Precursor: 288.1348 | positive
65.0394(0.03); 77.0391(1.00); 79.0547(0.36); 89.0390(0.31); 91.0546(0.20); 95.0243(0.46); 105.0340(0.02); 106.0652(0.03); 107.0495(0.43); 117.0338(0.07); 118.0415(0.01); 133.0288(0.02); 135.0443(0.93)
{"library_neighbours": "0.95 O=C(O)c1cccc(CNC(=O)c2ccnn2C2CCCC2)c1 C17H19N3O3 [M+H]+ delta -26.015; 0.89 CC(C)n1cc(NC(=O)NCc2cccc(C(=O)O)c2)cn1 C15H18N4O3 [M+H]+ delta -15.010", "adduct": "[M+H]+", "formula": "C15H17N3O3", "fragments": "135.0443 C8H7O2+; 95.0243 C4H3N2O+; 77.0391 C6H5+", "diagnostic_ions": "91.0546 = benzyl/tropylium; 77.0391 = phenyl", "smiles": "CCCn1nccc1C(=O)NCc1cccc(C(=O)O)c1", "instrument": "Bruker timsTOF Pro 2", "collision_energy": "60 eV", "ccs": "171.0"}
